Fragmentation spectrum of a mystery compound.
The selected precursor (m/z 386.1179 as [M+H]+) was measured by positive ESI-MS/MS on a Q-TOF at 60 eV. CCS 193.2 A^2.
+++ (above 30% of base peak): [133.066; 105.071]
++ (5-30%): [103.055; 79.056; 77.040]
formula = C19H19N3O4S
smiles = Cc1ccc(S(=O)(=O)n2nc(OC(=O)c3cccc(C)c3C)cc2N)cc1
name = 5-amino-1-(4-methylbenzenesulfonyl)-1H-pyrazol-3-yl 2,3-dimethylbenzoate
